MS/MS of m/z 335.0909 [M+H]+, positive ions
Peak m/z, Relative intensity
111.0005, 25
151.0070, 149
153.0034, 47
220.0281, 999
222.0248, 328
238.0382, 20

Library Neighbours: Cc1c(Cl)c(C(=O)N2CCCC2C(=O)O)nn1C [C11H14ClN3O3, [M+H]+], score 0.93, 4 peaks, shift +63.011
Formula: C15H15ClN4O3
Fragments: 220.0281 C10H7ClN3O+
Rdbe: 10
Smiles: C(=O)(O)C1CCCN1C(=O)c1nc(C)n(-c2ccc(Cl)cc2)n1
Instrument: Bruker timsTOF Pro 2
Collision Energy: 40 eV
Ccs: 176.6
